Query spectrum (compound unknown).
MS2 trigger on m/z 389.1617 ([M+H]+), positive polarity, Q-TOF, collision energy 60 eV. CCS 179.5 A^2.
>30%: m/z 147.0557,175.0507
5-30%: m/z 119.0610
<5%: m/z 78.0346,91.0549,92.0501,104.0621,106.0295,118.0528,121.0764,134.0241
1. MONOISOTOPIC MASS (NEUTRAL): 388.1535
2. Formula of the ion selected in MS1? C22H21N4O3+
3. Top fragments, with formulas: 175.0507 C9H7N2O2+, 147.0557 C8H7N2O+, 119.0610 C7H7N2+, 106.0295 C6H4NO+, 92.0501 C6H6N+
4. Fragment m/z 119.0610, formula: C7H7N2+
5. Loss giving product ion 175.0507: C13H14N2O
6. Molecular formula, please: C22H20N4O3
7. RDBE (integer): 15
8. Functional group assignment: amide, benzene ring, pyridine, furan, pyrazole
9. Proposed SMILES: Cn1cc(C(=O)NCc2ccc(Cn3ccccc3=O)cc2)c(-c2ccoc2)n1
